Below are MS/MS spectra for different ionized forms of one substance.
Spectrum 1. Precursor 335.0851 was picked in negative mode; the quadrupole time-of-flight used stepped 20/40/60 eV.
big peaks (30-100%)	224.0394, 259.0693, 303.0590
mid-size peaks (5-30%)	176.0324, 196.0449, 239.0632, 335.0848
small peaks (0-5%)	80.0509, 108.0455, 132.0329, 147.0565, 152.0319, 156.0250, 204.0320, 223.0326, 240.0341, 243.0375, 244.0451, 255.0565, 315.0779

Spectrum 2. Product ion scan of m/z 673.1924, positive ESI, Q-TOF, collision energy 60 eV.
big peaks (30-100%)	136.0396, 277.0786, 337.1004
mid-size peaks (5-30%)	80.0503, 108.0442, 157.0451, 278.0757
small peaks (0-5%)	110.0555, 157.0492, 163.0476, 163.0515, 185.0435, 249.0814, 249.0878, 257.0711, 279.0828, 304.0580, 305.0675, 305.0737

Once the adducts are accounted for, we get 336.0924 from 335.0851 as [M-H]-, 336.0926 from 673.1924 as [2M+H]+.
1. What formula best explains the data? C16H14F2N2O4
2. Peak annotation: from the [M-H]- precursor, 303.0590 C15H9F2N2O3-; 259.0693 C14H9F2N2O-; 132.0329 C7H4N2O-; 108.0455 C6H6NO-
3. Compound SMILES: COC(=O)C(NC(=O)c1ccn(C)c(=O)c1)c1cc(F)ccc1F
